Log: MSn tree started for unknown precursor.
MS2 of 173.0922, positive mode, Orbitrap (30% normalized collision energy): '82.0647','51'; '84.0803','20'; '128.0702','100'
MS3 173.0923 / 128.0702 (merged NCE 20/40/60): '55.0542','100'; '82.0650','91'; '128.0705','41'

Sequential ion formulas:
C7H13N2O3+, minus CH3NO gives C6H10NO2+
Ion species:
[M+H-H2O]+
Molecular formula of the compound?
C7H14N2O4
NP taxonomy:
Amino acids and Peptides / Small peptides / Aminoacids
Proposed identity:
2,6-Diaminopimelic acid
Please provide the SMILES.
NC(CCCC(N)C(=O)O)C(=O)O
Natural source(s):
Escherichia coli, Streptomyces sundarbansensis, Streptomyces koyangensis, Streptomyces indicus, among others
